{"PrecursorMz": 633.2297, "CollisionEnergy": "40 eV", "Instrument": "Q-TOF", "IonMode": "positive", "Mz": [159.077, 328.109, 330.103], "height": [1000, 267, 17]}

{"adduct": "[2M+Na]+", "formula": "C15H19N3O2S", "rdbe": "8"}
